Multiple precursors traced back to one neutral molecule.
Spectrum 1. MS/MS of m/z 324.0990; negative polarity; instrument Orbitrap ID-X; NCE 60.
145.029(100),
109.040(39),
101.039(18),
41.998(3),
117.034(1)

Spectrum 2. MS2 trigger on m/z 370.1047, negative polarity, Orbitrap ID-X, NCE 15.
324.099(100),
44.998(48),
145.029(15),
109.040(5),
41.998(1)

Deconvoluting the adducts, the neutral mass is 325.1063 from 324.0990 as [M-H]-; 325.1065 from 370.1047 as [M+HCOO]-.
Write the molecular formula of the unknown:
C17H15N3O4
Which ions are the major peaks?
from the [M+HCOO]- precursor, 324.099 C17H14N3O4-; 145.029 C9H5O2-; 109.040 C5H5N2O-
Q: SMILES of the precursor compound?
Cc1ccc(=O)n(CCNC(=O)c2cc(=O)c3ccccc3o2)n1
